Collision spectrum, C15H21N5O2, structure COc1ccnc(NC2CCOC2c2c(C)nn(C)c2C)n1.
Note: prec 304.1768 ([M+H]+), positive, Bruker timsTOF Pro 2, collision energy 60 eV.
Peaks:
Masse 77.0388 Int. 60; Masse 80.0501 Int. 57 = C5H6N+; Masse 94.0648 Int. 56 = C6H8N+; Masse 109.0398 Int. 309 = C5H5N2O+; Masse 109.0759 Int. 57 = C6H9N2+; Masse 123.0920 Int. 999 = C7H11N2+; Masse 131.0609 Int. 65 = C8H7N2+; Masse 133.0767 Int. 84 = C8H9N2+; Masse 135.0919 Int. 66 = C8H11N2+; Masse 138.0665 Int. 137 = C6H8N3O+; Masse 145.0765 Int. 185 = C9H9N2+; Masse 146.0834 Int. 128 = C9H10N2+
